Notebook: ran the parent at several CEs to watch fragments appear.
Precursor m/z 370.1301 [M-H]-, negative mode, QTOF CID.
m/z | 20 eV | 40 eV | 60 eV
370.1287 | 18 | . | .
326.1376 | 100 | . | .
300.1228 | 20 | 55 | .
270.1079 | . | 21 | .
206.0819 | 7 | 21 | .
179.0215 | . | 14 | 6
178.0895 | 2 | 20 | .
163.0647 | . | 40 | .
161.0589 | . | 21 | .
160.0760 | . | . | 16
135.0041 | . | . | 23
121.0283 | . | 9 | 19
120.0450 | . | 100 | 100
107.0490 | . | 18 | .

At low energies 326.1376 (C19H20NO4-) dominates the spectrum; 120.0450 (C7H6NO-) does so at high energies.
Determine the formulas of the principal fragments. 326.1376 C19H20NO4-, 300.1228 C17H18NO4-, 206.0819 C11H12NO3-, 163.0647 C9H9NO2-, 161.0589 C10H9O2-, 160.0760 C10H10NO-, 121.0283 C7H5O2-, 120.0450 C7H6NO-
Formula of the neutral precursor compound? C20H21NO6
Structure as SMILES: COc1ccc(CNC(=O)CCc2ccc3c(c2)OCCO3)cc1C(=O)O
